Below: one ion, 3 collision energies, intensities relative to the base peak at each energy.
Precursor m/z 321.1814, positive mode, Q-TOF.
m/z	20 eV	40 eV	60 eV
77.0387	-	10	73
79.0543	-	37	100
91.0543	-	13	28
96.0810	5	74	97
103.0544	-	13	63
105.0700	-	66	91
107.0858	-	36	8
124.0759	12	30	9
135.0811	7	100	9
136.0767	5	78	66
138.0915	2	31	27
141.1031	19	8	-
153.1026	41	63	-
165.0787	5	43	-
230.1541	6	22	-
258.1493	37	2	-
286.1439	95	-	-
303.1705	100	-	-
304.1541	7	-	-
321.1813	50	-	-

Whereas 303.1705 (C17H23N2O3+) is the most intense fragment under gentle conditions, 79.0543 (C6H7+) prevails under harsh ones.
ADDUCT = [M+H]+
FRAGMENTS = 303.1705 C17H23N2O3+, 286.1439 C17H20NO3+, 258.1493 C16H20NO2+, 230.1541 C15H20NO+, 165.0787 C9H11NO2+, 153.1026 C8H13N2O+, 141.1031 C7H13N2O+, 138.0915 C8H12NO+
FORMULA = C17H24N2O4
SMILES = CCc1ccc(OCC(=O)N2CCCC(O)(CC(N)=O)C2)cc1
